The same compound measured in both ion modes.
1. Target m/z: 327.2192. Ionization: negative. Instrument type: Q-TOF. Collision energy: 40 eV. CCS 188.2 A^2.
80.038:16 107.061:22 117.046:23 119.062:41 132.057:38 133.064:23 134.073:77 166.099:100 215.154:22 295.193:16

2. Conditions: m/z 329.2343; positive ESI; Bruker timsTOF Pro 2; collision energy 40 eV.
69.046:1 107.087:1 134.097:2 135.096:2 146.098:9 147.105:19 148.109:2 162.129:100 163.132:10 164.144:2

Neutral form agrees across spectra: 328.2265 from 327.2192 as [M-H]-; 328.2270 from 329.2343 as [M+H]+.
{"formula": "C19H28N4O", "fragments": "from the [M+H]+ precursor, 162.129 C11H16N+; 147.105 C10H13N+; 146.098 C10H12N+", "smiles": "CCc1nc(C(C)C)ccc1CN1CC(OC)CC1c1ncc[nH]1"}
